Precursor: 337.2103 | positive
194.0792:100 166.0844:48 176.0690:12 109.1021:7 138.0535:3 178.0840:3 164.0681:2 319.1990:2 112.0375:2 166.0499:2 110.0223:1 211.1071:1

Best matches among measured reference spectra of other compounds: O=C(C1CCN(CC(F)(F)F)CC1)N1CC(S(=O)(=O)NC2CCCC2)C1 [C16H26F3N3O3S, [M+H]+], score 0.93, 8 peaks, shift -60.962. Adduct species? [M+H]+. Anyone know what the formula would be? C16H27F3N2O2. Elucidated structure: O=C(NCC1(O)CCCCCC1)C1CCN(CC(F)(F)F)CC1. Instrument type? Bruker timsTOF Pro 2. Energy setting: 40 eV. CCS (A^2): 179.6.
